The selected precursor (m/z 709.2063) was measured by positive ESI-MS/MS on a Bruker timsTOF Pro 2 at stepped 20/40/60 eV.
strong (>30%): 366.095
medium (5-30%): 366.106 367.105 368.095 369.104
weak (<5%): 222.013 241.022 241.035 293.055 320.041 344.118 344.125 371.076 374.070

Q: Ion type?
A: [2M+Na]+
Q: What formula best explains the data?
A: C18H18ClN3O2
Q: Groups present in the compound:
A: amide; lactam; benzene ring; pyridine; aryl chloride
Q: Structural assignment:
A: CCN(C(=O)c1ccncc1Cl)C1CCN(c2ccccc2)C1=O
